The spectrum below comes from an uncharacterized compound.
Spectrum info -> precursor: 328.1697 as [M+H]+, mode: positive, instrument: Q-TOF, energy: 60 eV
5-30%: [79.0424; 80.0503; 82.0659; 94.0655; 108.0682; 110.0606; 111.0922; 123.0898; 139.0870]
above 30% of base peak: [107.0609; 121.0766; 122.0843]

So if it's [M+H]+, the molecule itself is 328.1697 - 1.0073 = 327.1624 Da.
35 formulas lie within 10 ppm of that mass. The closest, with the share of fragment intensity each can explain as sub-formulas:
C15H23ClFN5 -0.5 ppm, 100%
C13H19F2N7O +1.6 ppm, 100%
C15H25N3O3S +2.3 ppm, 100%
C16H18FN7 +5.0 ppm, 100%
C12H21N7O4 -9.4 ppm, 100%
Tie-break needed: C15H25N3O3S = C16H18FN7 on fragment coverage. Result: C15H25N3O3S (+2.3 ppm, RDBE 5).
Taking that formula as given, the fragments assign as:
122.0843 C7H10N2+, loss of C8H16NO3S
121.0766 C7H9N2+, loss of C8H17NO3S
108.0682 C6H8N2+, loss of C9H18NO3S
107.0609 C6H7N2+, loss of C9H19NO3S
94.0655 C6H8N+, loss of C9H18N2O3S
82.0659 C5H8N+, loss of C10H18N2O3S
80.0503 C5H6N+, loss of C10H20N2O3S
79.0424 C5H5N+, loss of C10H21N2O3S
Rough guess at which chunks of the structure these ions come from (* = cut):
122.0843 *c1ccc(N(C)C)nc1
121.0766 *c1ccc(N(C)C)nc1
80.0503 *c1ccc(*)nc1
79.0424 *c1ccc(*)nc1
The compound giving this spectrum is N,N-dimethyl-5-{[2-(propan-2-yl)-1,4-oxazepan-4-yl]sulfonyl}pyridin-2-amine, C15H25N3O3S, SMILES CC(C)C1CN(S(=O)(=O)c2ccc(N(C)C)nc2)CCCO1.
